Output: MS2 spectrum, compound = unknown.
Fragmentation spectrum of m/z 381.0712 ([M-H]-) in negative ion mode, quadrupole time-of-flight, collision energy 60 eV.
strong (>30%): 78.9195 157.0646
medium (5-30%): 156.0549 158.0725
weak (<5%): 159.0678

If [M-H]- is correct, the neutral compound is 381.0712 + 1.0073 = 382.0785 Da.
Elemental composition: C19H19BrN4, -2.2 ppm, RDBE 12.
Explaining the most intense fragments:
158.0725 C9H8N3-, loss of C10H10BrN
157.0646 C9H7N3-, loss of C10H11BrN
156.0549 C9H6N3-, loss of C10H12BrN
78.9195 Br-, loss of C19H18N4; bromide
Cleaved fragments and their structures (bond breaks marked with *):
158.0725 *C(c1cccnc1)c1ncc[nH]1
157.0646 *C(c1cccnc1)c1ncc[nH]1
156.0549 *C(c1cccnc1)c1ncc[nH]1
These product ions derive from Brc1cccc(C2(CNC(c3cccnc3)c3ncc[nH]3)CC2)c1, molecular formula C19H19BrN4.
